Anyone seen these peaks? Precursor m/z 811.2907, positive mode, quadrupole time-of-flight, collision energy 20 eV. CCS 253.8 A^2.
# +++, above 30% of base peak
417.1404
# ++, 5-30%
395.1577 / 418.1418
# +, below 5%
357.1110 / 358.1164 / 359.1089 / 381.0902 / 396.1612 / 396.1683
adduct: [2M+Na]+
formula: C20H21F3N2O3
precursor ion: C40H42F6N4NaO6+
